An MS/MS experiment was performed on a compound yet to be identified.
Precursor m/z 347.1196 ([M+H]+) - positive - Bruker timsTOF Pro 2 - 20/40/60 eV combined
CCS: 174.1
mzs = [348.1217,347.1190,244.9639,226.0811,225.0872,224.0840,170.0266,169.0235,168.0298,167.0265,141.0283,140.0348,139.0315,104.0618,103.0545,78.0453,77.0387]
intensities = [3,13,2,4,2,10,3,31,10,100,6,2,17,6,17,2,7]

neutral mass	346.1118
fragments	167.0265 C9H8ClO+; 139.0315 C8H8Cl+; 103.0545 C8H7+
formula	C15H23ClN2O3S
rdbe	5
name	2-chloro-N-[3-(N-ethylmethanesulfonamido)propyl]-4,5-dimethylbenzamide
smiles	c1(Cl)cc(C)c(C)cc1C(=O)NCCCN(CC)S(C)(=O)=O
